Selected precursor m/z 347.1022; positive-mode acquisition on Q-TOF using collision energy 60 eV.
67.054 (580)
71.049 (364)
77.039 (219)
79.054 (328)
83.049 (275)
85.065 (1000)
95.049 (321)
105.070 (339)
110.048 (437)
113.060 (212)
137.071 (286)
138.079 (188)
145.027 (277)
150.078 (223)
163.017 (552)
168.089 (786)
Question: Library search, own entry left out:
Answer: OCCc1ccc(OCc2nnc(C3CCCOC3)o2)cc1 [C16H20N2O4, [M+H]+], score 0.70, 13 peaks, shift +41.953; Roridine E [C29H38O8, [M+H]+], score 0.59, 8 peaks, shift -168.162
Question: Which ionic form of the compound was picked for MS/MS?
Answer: [M+H]+
Question: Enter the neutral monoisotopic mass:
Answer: 346.0941
Question: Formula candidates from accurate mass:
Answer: C16H18F3O3P (+1.0 ppm), C15H14F4N2O3 (+2.5 ppm), C17H24Cl2OS (+7.0 ppm); 101 CHNOPSFCl formulas within 10 ppm
Question: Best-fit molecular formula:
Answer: C15H14F4N2O3
Question: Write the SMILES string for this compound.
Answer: Fc1ccc(OCc2nnc(C3CCCOC3)o2)cc1C(F)(F)F
